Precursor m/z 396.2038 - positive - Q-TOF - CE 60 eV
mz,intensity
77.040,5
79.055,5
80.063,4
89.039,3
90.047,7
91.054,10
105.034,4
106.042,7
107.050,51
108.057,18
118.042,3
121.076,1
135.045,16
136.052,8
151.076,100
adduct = [M+H]+
formula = C21H25N5O3
groups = amide, methoxy, benzene ring, pyridine, pyrazole
smiles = COc1ccc(Cn2ncc(C)c2NC(=O)c2cc(N(C)C)ccn2)cc1OC
